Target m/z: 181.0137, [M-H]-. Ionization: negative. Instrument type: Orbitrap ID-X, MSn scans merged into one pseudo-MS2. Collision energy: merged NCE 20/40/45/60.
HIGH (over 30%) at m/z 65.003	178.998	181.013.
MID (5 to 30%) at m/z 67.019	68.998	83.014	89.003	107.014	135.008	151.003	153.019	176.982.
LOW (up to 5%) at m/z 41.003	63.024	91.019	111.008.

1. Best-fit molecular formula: C8H6O5
2. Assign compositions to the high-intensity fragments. 151.003 C7H3O4-, 135.008 C7H3O3-, 89.003 C6HO-
3. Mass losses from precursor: CH2O (formaldehyde) to 151.003
4. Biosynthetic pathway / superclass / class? Polyketides; Phloroglucinols; Acyl phloroglucinols
5. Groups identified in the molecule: aldehyde, phenol, benzene ring
6. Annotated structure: O=Cc1c(O)cc(O)c(C=O)c1O
7. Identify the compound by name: 2,4,6-Trihydroxyisophthalaldehyde
8. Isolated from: Eucalyptus globulus, Bruguiera sexangula, Bruguiera exaristata
